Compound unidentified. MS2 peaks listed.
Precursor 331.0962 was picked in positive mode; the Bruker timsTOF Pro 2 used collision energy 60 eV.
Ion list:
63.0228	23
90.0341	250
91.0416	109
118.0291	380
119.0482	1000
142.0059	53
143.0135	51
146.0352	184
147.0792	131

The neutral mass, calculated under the [M+H]+ assumption, is 331.0962 - 1.0073 = 330.0889 Da.
Mass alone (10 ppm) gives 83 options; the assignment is C16H15ClN4O2, error +1.7 ppm, RDBE 11.
Interpreting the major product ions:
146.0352 C7H4N3O+, loss of C9H12ClNO
142.0059 C6H5ClNO+, loss of C10H11N3O
118.0291 C7H4NO+, loss of C9H12ClN3O
91.0416 C6H5N+, loss of C10H11ClN3O2
90.0341 C6H4N+, loss of C10H12ClN3O2
Putative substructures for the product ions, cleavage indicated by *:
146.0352 *C(=O)c1ccc2c(c1)nnn2*
142.0059 *Nc1ccc(O*)c(Cl)c1
118.0291 *Nc1ccc(OC)c(*)c1
Hence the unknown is CCn1nnc2cc(C(=O)Nc3ccc(OC)c(Cl)c3)ccc21, corresponding to C16H15ClN4O2.
